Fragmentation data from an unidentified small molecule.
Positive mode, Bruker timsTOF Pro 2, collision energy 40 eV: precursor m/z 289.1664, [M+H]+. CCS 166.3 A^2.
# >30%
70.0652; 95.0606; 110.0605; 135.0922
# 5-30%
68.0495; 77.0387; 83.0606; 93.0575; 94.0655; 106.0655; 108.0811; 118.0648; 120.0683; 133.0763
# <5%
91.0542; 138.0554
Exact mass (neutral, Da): 288.1586
Report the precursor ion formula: C15H21N4O2+
Q: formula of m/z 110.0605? C6H8NO+
Mass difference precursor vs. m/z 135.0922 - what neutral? C7H10N2O2
Telltale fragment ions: 70.0652 = pyrrolinium (proline/pyrrolidine immonium)
State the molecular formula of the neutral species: C15H20N4O2
double_bond_equivalents: 8
Identify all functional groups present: amide; pyrrolidine; pyrazole
Which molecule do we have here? 2-(3,5-dimethyl-1,2-oxazol-4-yl)-1-[2-(1-methyl-1H-pyrazol-4-yl)pyrrolidin-1-yl]ethan-1-one
Which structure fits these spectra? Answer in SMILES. Cc1noc(C)c1CC(=O)N1CCCC1c1cnn(C)c1
